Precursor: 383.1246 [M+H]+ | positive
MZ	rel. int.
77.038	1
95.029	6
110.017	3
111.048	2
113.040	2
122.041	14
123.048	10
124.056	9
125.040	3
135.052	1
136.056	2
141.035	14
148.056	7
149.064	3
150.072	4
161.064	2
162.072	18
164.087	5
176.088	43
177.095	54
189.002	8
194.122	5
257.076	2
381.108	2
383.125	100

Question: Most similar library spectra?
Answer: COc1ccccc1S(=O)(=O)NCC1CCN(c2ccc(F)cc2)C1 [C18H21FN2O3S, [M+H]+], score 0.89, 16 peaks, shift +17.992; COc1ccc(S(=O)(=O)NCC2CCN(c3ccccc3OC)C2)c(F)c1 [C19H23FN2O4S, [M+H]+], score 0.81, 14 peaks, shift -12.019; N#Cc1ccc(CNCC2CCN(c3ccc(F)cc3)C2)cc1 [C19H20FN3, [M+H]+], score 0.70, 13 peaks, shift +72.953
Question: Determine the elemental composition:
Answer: C18H20F2N2O3S
Question: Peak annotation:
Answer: 189.002 C7H6FO3S+; 164.087 C10H11FN+; 150.072 C9H9FN+; 125.040 C7H6FO+; 124.056 C7H7FN+; 110.017 C6H3FO+; 95.029 C6H4F+
Question: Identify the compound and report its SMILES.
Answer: COc1ccc(S(=O)(=O)NCC2CCN(c3ccc(F)cc3)C2)c(F)c1
Question: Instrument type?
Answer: Bruker timsTOF Pro 2
Question: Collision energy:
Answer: stepped 20/40/60 eV
Question: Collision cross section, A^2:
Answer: 184.3
